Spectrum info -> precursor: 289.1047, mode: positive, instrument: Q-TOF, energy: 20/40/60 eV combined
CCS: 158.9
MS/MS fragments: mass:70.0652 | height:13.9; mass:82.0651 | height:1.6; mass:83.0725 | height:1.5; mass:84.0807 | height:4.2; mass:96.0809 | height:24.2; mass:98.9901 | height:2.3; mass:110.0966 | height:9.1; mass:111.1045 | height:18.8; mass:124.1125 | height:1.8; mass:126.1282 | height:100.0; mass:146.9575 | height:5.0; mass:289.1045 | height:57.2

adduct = [M+H]+
fragments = 126.1282 C8H16N+, 111.1045 C7H13N+, 96.0809 C6H10N+
formula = C12H20N2O2S2
rdbe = 4
groups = tertiary amine, sulfonamide, pyrrolidine, thiophene
smiles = CC(C)(CN1CCCC1)NS(=O)(=O)c1cccs1
